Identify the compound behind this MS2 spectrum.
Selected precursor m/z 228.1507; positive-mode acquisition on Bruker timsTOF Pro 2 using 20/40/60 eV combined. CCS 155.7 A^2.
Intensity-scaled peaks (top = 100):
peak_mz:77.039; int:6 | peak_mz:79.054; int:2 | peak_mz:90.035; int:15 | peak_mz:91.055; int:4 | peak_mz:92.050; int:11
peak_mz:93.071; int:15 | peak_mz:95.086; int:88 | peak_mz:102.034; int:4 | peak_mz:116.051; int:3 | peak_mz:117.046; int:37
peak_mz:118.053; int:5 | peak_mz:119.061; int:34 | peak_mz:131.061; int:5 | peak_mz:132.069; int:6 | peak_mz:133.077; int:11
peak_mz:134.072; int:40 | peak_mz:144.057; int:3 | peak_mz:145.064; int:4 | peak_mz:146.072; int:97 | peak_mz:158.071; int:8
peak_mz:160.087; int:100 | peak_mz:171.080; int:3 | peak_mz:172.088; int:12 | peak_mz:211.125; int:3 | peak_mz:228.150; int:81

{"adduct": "[M+H-H2O]+", "formula": "C14H19N3O", "smiles": "Cc1ccnc(N2CCCC(C)(O)CC2)c1C#N", "name": "2-(4-hydroxy-4-methylazepan-1-yl)-4-methylpyridine-3-carbonitrile"}
